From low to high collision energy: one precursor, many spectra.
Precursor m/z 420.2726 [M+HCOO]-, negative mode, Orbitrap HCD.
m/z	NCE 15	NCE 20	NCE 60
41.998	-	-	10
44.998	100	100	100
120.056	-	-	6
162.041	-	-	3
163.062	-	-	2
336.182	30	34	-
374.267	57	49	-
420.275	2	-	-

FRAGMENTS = 374.267 C19H32N7O-
FORMULA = C19H33N7O
SMILES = N1(C(=O)NC2CCc3ncnn3C2)CCC(N2CCN(C(C)C)CC2)CC1
